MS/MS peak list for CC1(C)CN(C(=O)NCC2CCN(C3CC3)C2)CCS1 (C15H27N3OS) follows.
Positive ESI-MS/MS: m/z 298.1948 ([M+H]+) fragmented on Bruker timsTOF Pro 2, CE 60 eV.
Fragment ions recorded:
167.1187 = 77% "C9H15N2O+"
130.0689 = 8% "C6H12NS+"
127.0876 = 4% "C6H11N2O+"
125.0717 = 100% "C6H9N2O+"
124.1130 = 18% "C8H14N+"
122.0974 = 51% "C8H12N+"
120.0816 = 5% "C8H10N+"
116.0549 = 4% "C5H10NS+"
115.0582 = 8% "C6H11S+"
104.0168 = 6% "C3H6NOS+"
102.0380 = 9% "C4H8NS+"
96.0810 = 6% "C6H10N+"
94.0658 = 6% "C6H8N+"
87.0269 = 64% "C4H7S+"
85.0110 = 7% "C4H5S+"
84.0814 = 6% "C5H10N+"
82.0658 = 71% "C5H8N+"
80.0501 = 32% "C5H6N+"
69.0576 = 6% "C4H7N+"
68.0501 = 7% "C4H6N+"
Ion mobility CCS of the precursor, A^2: 171.2
